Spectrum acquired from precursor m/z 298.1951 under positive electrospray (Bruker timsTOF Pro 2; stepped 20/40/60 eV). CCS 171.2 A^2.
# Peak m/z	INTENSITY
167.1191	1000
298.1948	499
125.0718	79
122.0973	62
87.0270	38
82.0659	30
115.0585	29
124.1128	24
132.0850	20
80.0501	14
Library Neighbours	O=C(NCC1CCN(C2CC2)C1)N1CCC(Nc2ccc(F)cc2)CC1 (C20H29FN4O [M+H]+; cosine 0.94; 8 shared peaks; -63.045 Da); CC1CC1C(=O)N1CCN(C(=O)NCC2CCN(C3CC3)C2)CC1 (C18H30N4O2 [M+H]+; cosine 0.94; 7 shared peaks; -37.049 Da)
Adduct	[M+H]+
Neutral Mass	297.1875
Candidate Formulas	C15H27N3OS (+1.1 ppm), C13H29FNO3P (+3.1 ppm), C10H22F3N7 (-3.5 ppm), C17H25F2NO (-8.7 ppm); 13 CHNOPSFCl formulas within 10 ppm
Formula	C15H27N3OS
Fragments	167.1191 C9H15N2O+, 125.0718 C6H9N2O+, 122.0973 C8H12N+, 87.0270 C4H7S+, 82.0659 C5H8N+
Smiles	CC1(C)CN(C(=O)NCC2CCN(C3CC3)C2)CCS1
